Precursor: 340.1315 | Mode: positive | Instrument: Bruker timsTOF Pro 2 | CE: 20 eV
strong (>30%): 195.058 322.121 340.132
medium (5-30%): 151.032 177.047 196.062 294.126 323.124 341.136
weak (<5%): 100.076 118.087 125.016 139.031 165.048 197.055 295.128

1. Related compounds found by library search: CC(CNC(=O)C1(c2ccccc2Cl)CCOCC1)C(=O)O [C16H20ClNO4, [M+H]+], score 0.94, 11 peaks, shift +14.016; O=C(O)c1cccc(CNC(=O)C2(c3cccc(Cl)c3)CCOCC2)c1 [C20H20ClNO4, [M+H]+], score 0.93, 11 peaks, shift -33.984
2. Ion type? [M+H]+
3. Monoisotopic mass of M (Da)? 339.1237
4. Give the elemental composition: C17H22ClNO4
5. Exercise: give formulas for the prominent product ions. 322.121 C17H21ClNO3+, 294.126 C16H21ClNO2+, 195.058 C11H12ClO+, 177.047 C11H10Cl+, 151.032 C9H8Cl+, 125.016 C7H6Cl+
6. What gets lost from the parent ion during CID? H2O (water) to 322.121, CH2O2 (formic acid (or H2O + CO)) to 294.126
7. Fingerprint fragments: 125.016 = chlorobenzyl
8. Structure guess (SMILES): CC(C)(CNC(=O)C1(c2ccccc2Cl)CCOCC1)C(=O)O
